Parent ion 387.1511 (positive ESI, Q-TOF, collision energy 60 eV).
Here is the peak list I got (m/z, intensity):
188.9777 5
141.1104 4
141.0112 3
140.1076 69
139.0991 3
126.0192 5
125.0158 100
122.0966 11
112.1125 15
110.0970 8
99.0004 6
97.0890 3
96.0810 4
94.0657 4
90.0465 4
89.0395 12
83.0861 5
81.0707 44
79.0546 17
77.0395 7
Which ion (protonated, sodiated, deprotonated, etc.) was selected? [M+H]+
Determine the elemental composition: C18H27ClN2O3S
Name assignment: {[9-(2-chloro-6-methylbenzenesulfonyl)-6-oxa-9-azaspiro[4.5]decan-8-yl]methyl}dimethylamine
Output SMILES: Cc1cccc(Cl)c1S(=O)(=O)N1CC2(CCCC2)OCC1CN(C)C
